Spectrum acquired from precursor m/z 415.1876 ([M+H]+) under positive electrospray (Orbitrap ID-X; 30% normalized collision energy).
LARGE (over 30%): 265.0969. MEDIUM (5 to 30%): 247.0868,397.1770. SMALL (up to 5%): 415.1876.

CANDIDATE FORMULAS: C23H22N6O2 (-0.2 ppm), C28H24F2O (+1.9 ppm), C20H28F6S (-3.1 ppm); 66 CHNOPSFCl formulas within 5 ppm
FORMULA: C23H22N6O2
FRAGMENTS: 397.1770 C23H21N6O+; 247.0868 C16H11N2O+
SMILES: CN(C)C(=O)Cn1ccc(NC(=O)c2cc(-c3ccccc3)n(-c3ccccc3)n2)n1
